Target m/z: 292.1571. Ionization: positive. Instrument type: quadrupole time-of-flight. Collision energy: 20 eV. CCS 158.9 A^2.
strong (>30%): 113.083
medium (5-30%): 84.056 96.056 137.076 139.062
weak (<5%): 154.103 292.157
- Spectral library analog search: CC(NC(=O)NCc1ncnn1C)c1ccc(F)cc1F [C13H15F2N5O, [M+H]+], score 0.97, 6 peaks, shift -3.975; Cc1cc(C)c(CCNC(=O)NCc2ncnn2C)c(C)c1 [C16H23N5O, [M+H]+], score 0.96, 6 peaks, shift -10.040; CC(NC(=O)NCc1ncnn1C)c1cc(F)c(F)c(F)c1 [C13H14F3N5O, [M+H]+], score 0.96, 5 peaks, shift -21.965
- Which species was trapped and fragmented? [M+H]+
- Which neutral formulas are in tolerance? C14H18FN5O (+1.0 ppm), C13H22FNO5 (+5.6 ppm), C15H27Cl2N (-7.7 ppm), C16H21NO4 (+9.5 ppm); 16 CHNOPSFCl formulas within 10 ppm
- Elemental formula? C14H18FN5O
- Molecular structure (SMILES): Cc1cc(F)ccc1CCNC(=O)NCc1ncnn1C
